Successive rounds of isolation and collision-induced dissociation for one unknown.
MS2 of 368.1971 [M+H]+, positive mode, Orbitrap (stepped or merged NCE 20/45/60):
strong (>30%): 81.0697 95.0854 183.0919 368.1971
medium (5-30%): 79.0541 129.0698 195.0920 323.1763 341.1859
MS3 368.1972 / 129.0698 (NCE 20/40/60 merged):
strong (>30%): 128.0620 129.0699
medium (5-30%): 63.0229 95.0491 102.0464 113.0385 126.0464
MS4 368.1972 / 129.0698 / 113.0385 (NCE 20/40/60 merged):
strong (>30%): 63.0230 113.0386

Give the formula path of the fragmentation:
C21H26N3O3+, minus C11H17N3O3 gives C10H9+, minus CH4 gives C9H5+
Question: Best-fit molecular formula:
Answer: C21H25N3O3
Question: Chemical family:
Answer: Organoheterocyclic compounds > Diazines > Pyrazines
Question: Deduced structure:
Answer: Cc1nc(C)c(-c2ccc(C3CCC(CC(=O)O)CC3)cc2)nc1C(N)=O
